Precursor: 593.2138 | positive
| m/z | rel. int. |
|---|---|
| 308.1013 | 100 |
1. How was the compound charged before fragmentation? [2M+Na]+
2. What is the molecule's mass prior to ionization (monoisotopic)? 285.1113
3. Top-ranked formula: C15H15N3O3
4. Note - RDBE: 10
5. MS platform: Bruker timsTOF Pro 2
6. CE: stepped 20/40/60 eV
7. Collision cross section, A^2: 251.9
